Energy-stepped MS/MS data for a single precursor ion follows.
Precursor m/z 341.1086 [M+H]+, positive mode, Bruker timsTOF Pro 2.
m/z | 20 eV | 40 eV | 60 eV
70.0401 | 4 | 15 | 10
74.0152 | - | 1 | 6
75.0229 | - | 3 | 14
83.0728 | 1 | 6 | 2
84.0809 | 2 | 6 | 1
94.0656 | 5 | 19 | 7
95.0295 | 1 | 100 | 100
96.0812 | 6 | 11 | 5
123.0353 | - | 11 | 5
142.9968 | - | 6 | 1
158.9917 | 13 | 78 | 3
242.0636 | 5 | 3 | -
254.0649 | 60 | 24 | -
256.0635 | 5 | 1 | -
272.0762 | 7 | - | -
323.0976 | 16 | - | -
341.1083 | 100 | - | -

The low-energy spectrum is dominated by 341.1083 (C14H18FN4O3S+), the high-energy spectrum by 95.0295 (C6H4F+).
Question: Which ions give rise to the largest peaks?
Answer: 323.0976 C14H16FN4O2S+, 254.0649 C12H13FNO2S+, 158.9917 C6H4FO2S+, 96.0812 C6H10N+, 95.0295 C6H4F+, 94.0656 C6H8N+, 75.0229 C6H3+, 70.0401 C2H4N3+
Question: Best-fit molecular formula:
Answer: C14H17FN4O3S
Question: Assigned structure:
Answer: O=S(=O)(c1ccc(F)cc1)N1CCCC(O)(Cn2ccnn2)C1
